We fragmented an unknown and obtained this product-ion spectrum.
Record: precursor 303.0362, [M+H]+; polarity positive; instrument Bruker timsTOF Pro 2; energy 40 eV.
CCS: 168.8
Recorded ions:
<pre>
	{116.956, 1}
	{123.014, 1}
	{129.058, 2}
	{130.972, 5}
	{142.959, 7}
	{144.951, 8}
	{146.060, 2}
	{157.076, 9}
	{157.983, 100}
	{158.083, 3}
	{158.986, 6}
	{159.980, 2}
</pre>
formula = C15H11ClN2OS
smiles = CN(C(=O)c1ccc(Cl)s1)c1cccc2ncccc12
name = 5-chloro-N-methyl-N-(quinolin-5-yl)thiophene-2-carboxamide
